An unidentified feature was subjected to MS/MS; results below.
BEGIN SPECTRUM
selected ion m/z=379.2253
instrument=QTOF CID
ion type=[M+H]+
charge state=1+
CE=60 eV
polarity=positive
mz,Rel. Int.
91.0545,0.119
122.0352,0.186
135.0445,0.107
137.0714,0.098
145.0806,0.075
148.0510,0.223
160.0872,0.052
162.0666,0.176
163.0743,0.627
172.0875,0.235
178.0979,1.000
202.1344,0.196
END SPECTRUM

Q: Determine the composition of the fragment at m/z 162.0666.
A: C8H8N3O+
Q: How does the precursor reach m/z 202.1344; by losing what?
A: C9H11N3O
Q: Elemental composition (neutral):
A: C21H26N6O
Q: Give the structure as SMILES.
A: Cc1nc(C(=O)Nc2cnc(C(C)(C)C)nc2)nn1-c1ccccc1C(C)C
